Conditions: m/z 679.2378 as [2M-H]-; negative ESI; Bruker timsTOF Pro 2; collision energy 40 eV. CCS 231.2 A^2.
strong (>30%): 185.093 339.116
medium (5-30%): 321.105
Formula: C16H18F2N2O4
Fragments: 339.116 C16H17F2N2O4-, 185.093 C8H13N2O3-
Smiles: CNC(=O)C1CCC(C(=O)O)N(C(=O)Cc2cccc(F)c2F)C1
